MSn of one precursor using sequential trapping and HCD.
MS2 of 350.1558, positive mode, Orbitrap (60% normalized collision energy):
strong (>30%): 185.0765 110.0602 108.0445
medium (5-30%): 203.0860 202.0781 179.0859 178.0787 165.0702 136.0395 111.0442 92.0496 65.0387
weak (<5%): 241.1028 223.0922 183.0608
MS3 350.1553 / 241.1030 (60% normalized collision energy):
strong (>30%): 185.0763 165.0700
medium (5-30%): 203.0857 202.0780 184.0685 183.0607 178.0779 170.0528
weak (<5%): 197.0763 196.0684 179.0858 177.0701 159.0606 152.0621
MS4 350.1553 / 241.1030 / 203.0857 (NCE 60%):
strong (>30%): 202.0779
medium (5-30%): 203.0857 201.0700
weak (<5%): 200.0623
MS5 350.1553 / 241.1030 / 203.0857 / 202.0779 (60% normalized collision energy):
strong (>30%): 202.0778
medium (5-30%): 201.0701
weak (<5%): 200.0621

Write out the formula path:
C22H21FNO2+, minus C6H7NO gives C16H14FO+, minus FH3O gives C16H11+, minus H gives C16H10+
1. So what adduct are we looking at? [M+H]+
2. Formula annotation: C22H20FNO2
3. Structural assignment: O=C(CCCc1ccc(-c2ccccc2F)cc1)Nc1ccc(O)cc1
4. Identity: CMPD1
